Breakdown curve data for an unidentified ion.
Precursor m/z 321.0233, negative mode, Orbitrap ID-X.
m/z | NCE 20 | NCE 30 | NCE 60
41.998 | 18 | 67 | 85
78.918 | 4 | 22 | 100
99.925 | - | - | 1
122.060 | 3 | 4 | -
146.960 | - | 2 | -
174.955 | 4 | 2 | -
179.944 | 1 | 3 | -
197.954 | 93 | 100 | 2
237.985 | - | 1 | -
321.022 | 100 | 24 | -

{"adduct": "[M-H]-", "fragments": "197.954 C7H5BrNO-; 41.998 CNO-", "formula": "C14H15BrN2O2", "smiles": "O=C(NC1CC(=O)N(C2CC2)C1)c1ccc(Br)cc1"}
